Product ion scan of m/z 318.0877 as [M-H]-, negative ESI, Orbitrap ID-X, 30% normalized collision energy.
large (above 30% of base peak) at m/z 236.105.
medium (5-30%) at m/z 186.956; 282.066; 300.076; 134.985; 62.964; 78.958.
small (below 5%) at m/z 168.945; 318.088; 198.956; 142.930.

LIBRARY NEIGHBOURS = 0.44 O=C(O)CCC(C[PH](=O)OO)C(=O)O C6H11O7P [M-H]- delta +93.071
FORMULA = C9H23NO7P2
DIAGNOSTIC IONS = 78.958 = metaphosphate
RDBE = 0
CLASS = Bisphosphonates
SMILES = CCCCCN(C)CCC(O)(P(=O)(O)O)P(=O)(O)O
NAME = Ibandronic Acid
